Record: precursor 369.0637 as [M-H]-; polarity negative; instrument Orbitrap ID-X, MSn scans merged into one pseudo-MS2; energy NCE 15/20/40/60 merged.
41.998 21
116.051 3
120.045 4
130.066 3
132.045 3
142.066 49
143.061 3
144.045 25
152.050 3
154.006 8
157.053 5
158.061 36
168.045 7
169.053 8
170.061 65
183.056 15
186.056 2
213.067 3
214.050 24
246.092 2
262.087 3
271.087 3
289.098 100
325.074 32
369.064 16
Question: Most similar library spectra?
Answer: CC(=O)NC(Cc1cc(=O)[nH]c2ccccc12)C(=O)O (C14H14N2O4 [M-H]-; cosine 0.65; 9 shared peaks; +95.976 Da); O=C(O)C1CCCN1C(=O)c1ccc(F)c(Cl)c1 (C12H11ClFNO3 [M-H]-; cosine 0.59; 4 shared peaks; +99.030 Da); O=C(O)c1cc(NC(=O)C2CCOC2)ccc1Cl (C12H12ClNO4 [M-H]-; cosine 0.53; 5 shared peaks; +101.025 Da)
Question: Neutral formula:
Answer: C19H15ClN2O4
Question: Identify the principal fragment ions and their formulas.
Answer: 289.098 C18H13N2O2-, 170.061 C11H8NO-, 142.066 C10H8N-
Question: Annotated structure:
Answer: O=C(NC(Cc1cc(=O)[nH]c2ccccc12)C(=O)O)c1ccccc1Cl
